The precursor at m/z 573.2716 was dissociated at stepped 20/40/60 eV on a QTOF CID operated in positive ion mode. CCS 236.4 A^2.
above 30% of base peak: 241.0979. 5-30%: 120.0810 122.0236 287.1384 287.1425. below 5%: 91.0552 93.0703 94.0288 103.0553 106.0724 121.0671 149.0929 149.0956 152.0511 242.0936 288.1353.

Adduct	[2M+H]+
Formula	C16H18N2O3
Smiles	c1(COCC)ccc(CNC(=O)c2ccc(O)nc2)cc1
